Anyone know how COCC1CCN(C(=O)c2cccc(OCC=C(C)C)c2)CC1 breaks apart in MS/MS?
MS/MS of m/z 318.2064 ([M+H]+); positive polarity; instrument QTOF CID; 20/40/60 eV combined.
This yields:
Product m/z;Height;Annotation
65.0390;0.046;C5H5+
92.0262;0.022;C6H4O+
93.0341;0.351;C6H5O+
121.0293;1.000;C7H5O2+
189.0916;0.294;C12H13O2+
250.1440;0.246;C14H20NO3+
318.2064;0.360;C19H28NO3+
CCS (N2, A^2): 185.2
